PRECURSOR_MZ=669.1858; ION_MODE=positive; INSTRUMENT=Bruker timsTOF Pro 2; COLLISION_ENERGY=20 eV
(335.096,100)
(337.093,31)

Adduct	[2M+H]+
Formula	C17H16ClFN2O2
Fragments	335.096 C17H17ClFN2O2+
